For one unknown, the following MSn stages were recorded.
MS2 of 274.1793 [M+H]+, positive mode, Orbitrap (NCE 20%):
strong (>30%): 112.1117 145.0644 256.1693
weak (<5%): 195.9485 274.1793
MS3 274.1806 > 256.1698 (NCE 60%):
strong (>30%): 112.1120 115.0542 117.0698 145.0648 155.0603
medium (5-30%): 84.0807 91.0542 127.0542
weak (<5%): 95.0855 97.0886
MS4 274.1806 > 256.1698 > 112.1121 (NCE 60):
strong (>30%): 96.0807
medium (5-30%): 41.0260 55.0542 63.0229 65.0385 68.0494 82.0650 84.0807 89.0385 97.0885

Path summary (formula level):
C17H24NO2+ -(H2O)-> C17H22NO+ -(C10H8O)-> C7H14N+
formula: C17H23NO2
smiles: c1ccccc1C1CC1C(=O)N1CCCC1C(C)(C)O
